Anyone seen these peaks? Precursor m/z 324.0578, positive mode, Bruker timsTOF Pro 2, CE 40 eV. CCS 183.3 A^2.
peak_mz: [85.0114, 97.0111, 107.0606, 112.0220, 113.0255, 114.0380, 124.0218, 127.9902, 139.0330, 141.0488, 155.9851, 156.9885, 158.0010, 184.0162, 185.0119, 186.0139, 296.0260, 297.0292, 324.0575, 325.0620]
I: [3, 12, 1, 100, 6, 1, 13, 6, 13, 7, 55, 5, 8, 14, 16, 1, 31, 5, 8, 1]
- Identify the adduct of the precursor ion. [M+H]+
- Formula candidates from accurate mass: C14H14ClN3O2S (+3.1 ppm), C10H14ClN3O7 (-4.7 ppm), C12H16ClFNO4P (+4.9 ppm), C10H12F2N3O5P (+7.0 ppm), C11H18ClN3O2S2 (-7.3 ppm); 86 CHNOPSFCl formulas within 10 ppm
- Formula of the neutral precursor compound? C14H14ClN3O2S
- Which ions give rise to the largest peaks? 296.0260 C12H11ClN3O2S+; 155.9851 C6H3ClNO2+; 112.0220 C5H6NS+
- Which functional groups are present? amide, pyridine, thiazole, aryl chloride
- What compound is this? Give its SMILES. C1Cc2ncsc2CN1C(=O)c1cnc(OCC)c(Cl)c1
